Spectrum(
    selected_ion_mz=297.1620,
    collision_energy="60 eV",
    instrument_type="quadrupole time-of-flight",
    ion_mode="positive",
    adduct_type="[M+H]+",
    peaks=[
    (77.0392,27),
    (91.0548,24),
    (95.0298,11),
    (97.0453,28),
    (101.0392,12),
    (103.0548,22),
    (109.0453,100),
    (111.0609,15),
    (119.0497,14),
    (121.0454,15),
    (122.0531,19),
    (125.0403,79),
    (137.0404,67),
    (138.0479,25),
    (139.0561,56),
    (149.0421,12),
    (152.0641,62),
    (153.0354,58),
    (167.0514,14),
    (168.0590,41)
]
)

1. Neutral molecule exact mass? 296.1536
2. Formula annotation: C15H21FN2O3
3. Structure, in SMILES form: C=C(C)CNC(=O)NC(C)c1cc(OC)c(OC)cc1F
4. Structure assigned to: 1-[1-(2-fluoro-4,5-dimethoxyphenyl)ethyl]-3-(2-methylprop-2-en-1-yl)urea
